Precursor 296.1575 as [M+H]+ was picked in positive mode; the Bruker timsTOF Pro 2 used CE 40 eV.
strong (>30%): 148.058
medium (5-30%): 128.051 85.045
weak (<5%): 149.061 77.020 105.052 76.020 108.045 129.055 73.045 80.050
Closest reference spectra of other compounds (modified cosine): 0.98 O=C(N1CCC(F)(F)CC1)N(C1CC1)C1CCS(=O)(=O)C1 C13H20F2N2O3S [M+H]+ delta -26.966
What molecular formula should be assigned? C15H19F2N3O
Compound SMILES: NC1c2ccccc2CC1NC(=O)N1CCC(F)(F)CC1
